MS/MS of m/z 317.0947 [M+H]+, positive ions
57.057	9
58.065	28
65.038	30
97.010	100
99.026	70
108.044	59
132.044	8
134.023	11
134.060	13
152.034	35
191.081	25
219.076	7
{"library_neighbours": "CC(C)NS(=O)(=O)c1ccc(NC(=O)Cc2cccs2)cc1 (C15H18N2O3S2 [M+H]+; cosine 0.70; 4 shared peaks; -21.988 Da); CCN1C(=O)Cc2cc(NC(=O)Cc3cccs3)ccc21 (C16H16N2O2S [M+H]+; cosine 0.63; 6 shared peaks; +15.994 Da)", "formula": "C16H16N2O3S", "smiles": "CN1CCOc2ccc(NC(=O)Cc3cccs3)cc2C1=O", "instrument": "Orbitrap ID-X", "collision_energy": "60% (normalized)"}
